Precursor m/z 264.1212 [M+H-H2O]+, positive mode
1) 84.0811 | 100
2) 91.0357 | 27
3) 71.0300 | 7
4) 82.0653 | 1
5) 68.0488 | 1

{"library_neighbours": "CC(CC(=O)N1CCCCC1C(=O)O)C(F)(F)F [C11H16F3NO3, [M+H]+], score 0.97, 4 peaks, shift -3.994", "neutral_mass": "281.1239", "formula": "C12H18F3NO3", "fragments": "91.0357 C4H5F2+, 84.0811 C5H10N+, 71.0300 C4H4F+", "smiles": "CC(CC(=O)N1CCCCC1CC(=O)O)C(F)(F)F", "instrument": "Bruker timsTOF Pro 2", "collision_energy": "60 eV", "ccs": "148.7"}
